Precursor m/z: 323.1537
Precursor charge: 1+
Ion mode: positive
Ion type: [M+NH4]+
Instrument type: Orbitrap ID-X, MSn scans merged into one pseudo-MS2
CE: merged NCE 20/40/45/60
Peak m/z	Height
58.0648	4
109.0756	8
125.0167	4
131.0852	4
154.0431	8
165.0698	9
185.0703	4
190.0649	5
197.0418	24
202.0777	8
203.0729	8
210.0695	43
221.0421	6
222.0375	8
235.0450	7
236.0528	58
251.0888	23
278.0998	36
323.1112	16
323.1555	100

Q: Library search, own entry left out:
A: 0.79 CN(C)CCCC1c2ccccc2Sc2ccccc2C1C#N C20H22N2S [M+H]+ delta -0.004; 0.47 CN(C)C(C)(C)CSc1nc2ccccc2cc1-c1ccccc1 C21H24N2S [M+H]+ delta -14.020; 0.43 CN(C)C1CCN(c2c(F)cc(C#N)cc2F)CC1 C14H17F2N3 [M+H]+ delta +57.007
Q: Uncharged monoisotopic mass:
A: 305.1198
Q: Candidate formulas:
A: C15H19N3O2S (+0.3 ppm), C13H13F2N7 (-0.6 ppm), C23H15N (-1.9 ppm), C10H20ClN7S (+3.1 ppm), C8H22ClFN5O2P (+4.9 ppm); 20 CHNOPSFCl formulas within 5 ppm
Q: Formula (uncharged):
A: C15H19N3O2S
Q: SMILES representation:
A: CCN1CCN(S(=O)(=O)c2cccc3cccnc23)CC1
